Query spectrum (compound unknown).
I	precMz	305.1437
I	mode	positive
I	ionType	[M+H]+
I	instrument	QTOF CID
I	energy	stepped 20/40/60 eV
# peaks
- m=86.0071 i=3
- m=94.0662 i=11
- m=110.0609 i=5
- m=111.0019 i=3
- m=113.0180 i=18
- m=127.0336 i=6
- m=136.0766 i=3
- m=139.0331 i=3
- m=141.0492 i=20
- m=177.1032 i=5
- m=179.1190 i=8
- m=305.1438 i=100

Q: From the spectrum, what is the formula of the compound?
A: C15H20N4OS
Q: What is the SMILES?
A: N1(Cc2ccn(C)c(=O)c2)CCCN(c2nccs2)CC1
